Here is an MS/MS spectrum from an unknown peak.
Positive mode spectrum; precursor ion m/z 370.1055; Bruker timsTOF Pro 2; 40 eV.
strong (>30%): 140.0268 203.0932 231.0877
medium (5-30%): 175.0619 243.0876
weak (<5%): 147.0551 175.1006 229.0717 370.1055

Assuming [M+H]+, what neutral mass results? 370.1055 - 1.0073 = 369.0982 Da.
formula_candidates=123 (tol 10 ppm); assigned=C18H16ClN5O2; error=-2.8 ppm; rdbe=13
The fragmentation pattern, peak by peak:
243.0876 C12H11N4O2+, loss of C6H6ClN
231.0877 C11H11N4O2+, loss of C7H6ClN
203.0932 C10H11N4O+, loss of C8H6ClNO
175.0619 C8H7N4O+, loss of C10H10ClNO
140.0268 C7H7ClN+, loss of C11H10N4O2
Explained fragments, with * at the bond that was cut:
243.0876 *CC(CC(*)=O)C(=O)Nc1cnc2[nH]nc(C)c2c1
231.0877 *C(=O)CC(*)C(=O)Nc1cnc2[nH]nc(C)c2c1
175.0619 *C(=O)Nc1cnc2[nH]nc(C)c2c1
140.0268 *CN(*)c1ccccc1Cl
All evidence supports C18H16ClN5O2 with the connectivity Cc1n[nH]c2ncc(NC(=O)C3CC(=O)N(c4ccccc4Cl)C3)cc12.
